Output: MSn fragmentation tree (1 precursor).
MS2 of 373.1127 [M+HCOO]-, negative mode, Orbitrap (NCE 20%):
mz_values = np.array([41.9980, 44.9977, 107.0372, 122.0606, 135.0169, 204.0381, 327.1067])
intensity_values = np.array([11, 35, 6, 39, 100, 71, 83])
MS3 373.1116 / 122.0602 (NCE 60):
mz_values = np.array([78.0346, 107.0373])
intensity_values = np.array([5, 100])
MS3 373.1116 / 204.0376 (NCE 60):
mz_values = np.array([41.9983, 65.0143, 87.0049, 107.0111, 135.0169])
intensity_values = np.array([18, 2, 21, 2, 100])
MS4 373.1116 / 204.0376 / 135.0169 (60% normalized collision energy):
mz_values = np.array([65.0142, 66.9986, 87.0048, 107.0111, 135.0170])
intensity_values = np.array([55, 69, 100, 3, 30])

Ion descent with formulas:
C15H16F3N4O4-, minus C8H8F3N3O3 gives C7H8NO-
{"formula": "C14H15F3N4O2", "smiles": "COc1cccc(NC(=O)NCCn2ccc(C(F)(F)F)n2)c1"}
